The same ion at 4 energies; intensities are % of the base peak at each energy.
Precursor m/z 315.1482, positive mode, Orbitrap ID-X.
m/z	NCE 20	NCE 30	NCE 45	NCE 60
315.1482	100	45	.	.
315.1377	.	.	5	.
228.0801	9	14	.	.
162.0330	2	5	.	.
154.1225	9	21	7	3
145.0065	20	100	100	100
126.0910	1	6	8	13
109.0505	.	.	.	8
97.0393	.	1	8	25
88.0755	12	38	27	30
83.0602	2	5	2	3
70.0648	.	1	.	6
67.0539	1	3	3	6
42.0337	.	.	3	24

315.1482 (C13H23N4O3S+) rules the low-energy spectrum, and 145.0065 (C4H5N2O2S+) rules the high-energy one.
Question: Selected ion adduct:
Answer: [M+H]+
Question: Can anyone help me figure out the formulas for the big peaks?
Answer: 228.0801 C9H14N3O2S+; 154.1225 C9H16NO+; 145.0065 C4H5N2O2S+; 126.0910 C7H12NO+; 88.0755 C4H10NO+; 42.0337 C2H4N+
Question: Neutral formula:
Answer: C13H22N4O3S
Question: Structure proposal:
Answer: Cn1cc(S(=O)(=O)NCC2(N3CCOCC3)CCC2)cn1
